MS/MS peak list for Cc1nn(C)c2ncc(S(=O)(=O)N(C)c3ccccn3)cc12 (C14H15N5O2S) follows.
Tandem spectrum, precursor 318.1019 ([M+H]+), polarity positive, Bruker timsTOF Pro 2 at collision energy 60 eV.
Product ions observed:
78.035 = 225; 79.042 = 1000; 80.050 = 516; 92.050 = 70; 93.045 = 31
105.045 = 89; 107.061 = 437; 118.040 = 26; 118.053 = 24; 119.048 = 23
119.061 = 103; 120.055 = 28; 130.041 = 48; 131.048 = 40; 134.072 = 51
146.072 = 163
CCS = 172.4
